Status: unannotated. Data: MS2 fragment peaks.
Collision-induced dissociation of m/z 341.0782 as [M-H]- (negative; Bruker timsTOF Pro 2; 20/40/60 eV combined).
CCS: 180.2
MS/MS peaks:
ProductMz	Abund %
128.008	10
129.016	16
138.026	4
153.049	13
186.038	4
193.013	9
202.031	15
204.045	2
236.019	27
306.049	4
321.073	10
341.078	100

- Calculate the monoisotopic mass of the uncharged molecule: 342.0850
- Deduce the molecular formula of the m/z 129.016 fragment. C6H3F2O-
- Which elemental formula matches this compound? C15H16F2N2O3S
- Please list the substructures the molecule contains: amide, phenol, methoxy, benzene ring, thiazole, aryl fluoride
- SMILES: COC(C)c1nc(CN(C)C(=O)c2c(O)cc(F)cc2F)cs1
- Compound: 2,4-difluoro-6-hydroxy-N-{[2-(1-methoxyethyl)-1,3-thiazol-4-yl]methyl}-N-methylbenzamide
